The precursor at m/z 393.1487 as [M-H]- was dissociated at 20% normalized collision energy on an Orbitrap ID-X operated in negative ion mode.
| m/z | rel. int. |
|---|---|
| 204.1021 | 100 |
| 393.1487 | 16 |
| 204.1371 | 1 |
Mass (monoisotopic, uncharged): 394.1562
Neutral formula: C19H26N2O5S
Give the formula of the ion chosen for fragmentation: C19H25N2O5S-
What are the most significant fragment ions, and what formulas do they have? 204.1021 C12H14NO2-
Which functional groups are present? carboxylic acid; sulfone; urea; benzene ring; piperidine
What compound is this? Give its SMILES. O=C(O)c1ccccc1C1CCN(C(=O)NCC2CCCCS2(=O)=O)CC1
